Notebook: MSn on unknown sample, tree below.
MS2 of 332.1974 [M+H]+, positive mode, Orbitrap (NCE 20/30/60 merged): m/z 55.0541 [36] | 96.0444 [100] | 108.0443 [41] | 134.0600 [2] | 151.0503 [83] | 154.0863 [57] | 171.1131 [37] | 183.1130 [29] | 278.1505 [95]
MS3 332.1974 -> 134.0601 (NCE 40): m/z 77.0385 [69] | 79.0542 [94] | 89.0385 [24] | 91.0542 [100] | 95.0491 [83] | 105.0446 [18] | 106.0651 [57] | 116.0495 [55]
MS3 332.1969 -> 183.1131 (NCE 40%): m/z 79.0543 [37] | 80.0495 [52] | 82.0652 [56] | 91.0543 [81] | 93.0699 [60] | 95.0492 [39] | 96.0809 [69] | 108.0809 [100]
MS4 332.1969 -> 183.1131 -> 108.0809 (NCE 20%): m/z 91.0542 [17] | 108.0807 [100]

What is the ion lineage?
C18H26N3O3+ -(C10H18N2O2)-> C8H8NO+
C18H26N3O3+ -(C9H11NO)-> C9H15N2O2+ -(C2H5NO2)-> C7H10N+
{"formula": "C18H25N3O3", "smiles": "O=C(NCc1ccc(OCC2CC2)nc1)N1CCC2(CCO2)CC1"}
